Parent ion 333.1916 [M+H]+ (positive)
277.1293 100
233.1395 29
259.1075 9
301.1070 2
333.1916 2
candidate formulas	C12H25ClN8O (+1.0 ppm), C17H24N4O3 (-1.6 ppm), C10H21FN10O2 (+3.1 ppm); 15 CHNOPSFCl formulas within 5 ppm
formula	C17H24N4O3
fragments	277.1293 C13H17N4O3+, 233.1395 C12H17N4O+
rdbe	8
smiles	CC1CC(=O)c2ncnc(N3CCN(C(=O)OC(C)(C)C)CC3)c21
instrument	Orbitrap ID-X
collision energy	30% (normalized)
